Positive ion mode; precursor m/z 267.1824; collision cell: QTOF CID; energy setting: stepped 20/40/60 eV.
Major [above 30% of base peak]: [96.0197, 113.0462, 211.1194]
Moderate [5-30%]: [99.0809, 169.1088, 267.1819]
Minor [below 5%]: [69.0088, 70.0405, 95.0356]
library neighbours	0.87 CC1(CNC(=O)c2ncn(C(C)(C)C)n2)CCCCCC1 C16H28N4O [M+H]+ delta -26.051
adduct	[M+H]+
neutral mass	266.1743
candidate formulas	C13H22N4O2 (+3.2 ppm), C12H27ClN2O2 (-3.7 ppm), C8H23ClN8 (+6.4 ppm), C10H26N4O2S (-9.5 ppm); 7 CHNOPSFCl formulas within 10 ppm
formula	C13H22N4O2
fragments	211.1194 C9H15N4O2+, 169.1088 C7H13N4O+, 113.0462 C3H5N4O+, 99.0809 C6H11O+, 96.0197 C3H2N3O+
groups	amide
name	1-tert-butyl-N-(3-methyloxan-3-yl)-1H-1,2,4-triazole-3-carboxamide
smiles	CC1(NC(=O)c2ncn(C(C)(C)C)n2)CCCOC1
